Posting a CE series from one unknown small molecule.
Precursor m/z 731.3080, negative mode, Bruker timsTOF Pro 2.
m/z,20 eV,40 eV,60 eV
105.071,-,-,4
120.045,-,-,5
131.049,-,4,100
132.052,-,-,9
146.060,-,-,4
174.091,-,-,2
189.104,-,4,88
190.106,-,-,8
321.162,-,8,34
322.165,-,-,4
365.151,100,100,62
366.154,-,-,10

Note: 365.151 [C21H21N2O4-] is the top peak at low CE, replaced by 131.049 [C9H7O-] once the energy is high.
ADDUCT	[2M-H]-
FORMULA	C21H22N2O4
SMILES	Cc1ccccc1CC(=O)N1CCN(C(=O)c2ccc(C(=O)O)cc2)CC1
